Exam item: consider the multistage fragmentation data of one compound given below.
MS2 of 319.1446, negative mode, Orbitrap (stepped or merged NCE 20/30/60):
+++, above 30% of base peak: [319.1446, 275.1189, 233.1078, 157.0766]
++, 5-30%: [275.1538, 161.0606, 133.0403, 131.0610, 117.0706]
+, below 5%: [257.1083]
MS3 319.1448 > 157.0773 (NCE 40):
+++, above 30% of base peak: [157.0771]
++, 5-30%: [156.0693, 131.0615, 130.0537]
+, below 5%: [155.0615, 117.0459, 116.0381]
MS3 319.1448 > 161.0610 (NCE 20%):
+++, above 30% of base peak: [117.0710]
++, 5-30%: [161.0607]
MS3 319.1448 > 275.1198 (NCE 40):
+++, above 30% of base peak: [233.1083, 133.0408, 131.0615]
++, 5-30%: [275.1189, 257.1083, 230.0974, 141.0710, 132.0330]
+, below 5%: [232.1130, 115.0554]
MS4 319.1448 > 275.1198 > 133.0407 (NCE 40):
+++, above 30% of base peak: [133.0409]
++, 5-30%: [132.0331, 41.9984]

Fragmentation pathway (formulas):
C20H19N2O2- -(C10H10O2)-> C10H9N2-
C20H19N2O2- -(C2H4O)-> C18H15N2O- -(C11H10)-> C7H5N2O-
Question: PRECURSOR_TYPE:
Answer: [M-H]-
Question: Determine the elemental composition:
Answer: C20H20N2O2
Question: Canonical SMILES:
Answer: Cc1ccc(C2Nc3ccccc3NC3=C2C(=O)OC(C)C3)cc1
